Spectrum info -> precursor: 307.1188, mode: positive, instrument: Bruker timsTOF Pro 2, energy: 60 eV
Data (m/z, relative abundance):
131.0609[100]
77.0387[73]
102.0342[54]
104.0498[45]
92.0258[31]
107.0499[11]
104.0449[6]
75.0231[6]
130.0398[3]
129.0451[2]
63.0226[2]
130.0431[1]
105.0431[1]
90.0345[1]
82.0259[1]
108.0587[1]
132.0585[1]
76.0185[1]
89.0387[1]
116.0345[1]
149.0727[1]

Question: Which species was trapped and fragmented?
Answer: [M+H]+
Question: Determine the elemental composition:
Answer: C17H14N4O2
Question: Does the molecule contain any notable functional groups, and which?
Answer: methoxy, aniline nitrogen, nitrile, benzene ring
Question: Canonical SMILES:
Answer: COc1cccc(-c2noc(CNc3ccc(C#N)cc3)n2)c1
